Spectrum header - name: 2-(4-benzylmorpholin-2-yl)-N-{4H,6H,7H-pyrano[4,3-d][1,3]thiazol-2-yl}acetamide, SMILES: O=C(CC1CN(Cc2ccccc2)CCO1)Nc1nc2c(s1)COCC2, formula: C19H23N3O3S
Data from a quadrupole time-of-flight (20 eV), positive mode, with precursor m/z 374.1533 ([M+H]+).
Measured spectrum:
m/z;I;label
374.154;1000;C19H24N3O3S+
218.118;861;C13H16NO2+
223.054;634;
157.044;87;C6H9N2OS+
91.055;65;C7H7+
176.108;46;C11H14NO+
152.108;26;C9H14NO+
247.091;20;
